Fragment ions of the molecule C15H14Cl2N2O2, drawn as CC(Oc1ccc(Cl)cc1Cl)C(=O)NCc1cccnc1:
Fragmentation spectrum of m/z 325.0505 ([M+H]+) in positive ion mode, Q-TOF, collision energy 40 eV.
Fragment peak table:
80.050,4.6 C5H6N+
106.065,17.8
107.061,100.0 C6H7N2+
134.060,2.4 C8H8NO+
163.087,5.1 C9H11N2O+
164.094,2.8 C9H12N2O+
CCS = 169.1
